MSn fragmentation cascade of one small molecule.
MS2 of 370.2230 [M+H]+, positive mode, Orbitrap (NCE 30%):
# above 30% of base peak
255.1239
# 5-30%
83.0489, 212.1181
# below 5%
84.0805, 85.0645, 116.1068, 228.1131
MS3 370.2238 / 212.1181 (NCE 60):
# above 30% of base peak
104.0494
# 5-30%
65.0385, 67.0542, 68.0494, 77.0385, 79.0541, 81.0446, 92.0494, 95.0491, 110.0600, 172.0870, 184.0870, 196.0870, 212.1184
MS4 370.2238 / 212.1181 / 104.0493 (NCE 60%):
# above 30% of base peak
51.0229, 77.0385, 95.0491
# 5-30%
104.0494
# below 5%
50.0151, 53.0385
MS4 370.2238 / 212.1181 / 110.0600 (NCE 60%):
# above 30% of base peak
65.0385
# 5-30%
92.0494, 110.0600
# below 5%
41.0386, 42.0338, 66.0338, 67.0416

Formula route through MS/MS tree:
C20H28N5O2+, minus C7H14N2O2 gives C13H14N3+, minus C6H8N2 gives C7H6N+
Formula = C20H27N5O2
Smiles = CN(C(=O)N1CCC(c2nc(-c3ccccc3)n[nH]2)CC1)C1CCOCC1
